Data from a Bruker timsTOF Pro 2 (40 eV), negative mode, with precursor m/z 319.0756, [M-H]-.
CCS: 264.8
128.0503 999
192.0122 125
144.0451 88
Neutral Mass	320.0831
Formula	C15H16N2O4S
Precursor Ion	C15H15N2O4S-
Fragments	192.0122 C9H6NO2S-, 128.0503 C9H6N-
Smiles	O=C(O)C1CCCCN1S(=O)(=O)c1cccc2ccncc12
